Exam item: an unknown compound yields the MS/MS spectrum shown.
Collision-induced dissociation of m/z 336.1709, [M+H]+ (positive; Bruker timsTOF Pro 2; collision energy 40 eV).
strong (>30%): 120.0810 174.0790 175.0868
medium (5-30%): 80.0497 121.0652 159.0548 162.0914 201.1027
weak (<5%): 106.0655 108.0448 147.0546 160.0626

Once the [M+H]+ adduct is accounted for, M = 336.1709 - 1.0073 = 335.1636 Da.
Formula: C20H21N3O2, +0.7 ppm, RDBE 12 (one of 37 candidates at 10 ppm).
Major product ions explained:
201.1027 C12H13N2O+, loss of C8H9NO
175.0868 C10H11N2O+, loss of C10H11NO
174.0790 C10H10N2O+, loss of C10H12NO
162.0914 C10H12NO+, loss of C10H10N2O
120.0810 C8H10N+, loss of C12H12N2O2
Substructure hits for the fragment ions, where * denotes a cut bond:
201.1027 *C(C)Nc1ccc2nc(C3CC3)oc2c1
174.0790 *Nc1ccc2nc(C3CC3)oc2c1
162.0914 *C(C)c1ccc(NC(C)=O)cc1
ID: CC(=O)Nc1ccc(C(C)Nc2ccc3nc(C4CC4)oc3c2)cc1  FORMULA: C20H21N3O2
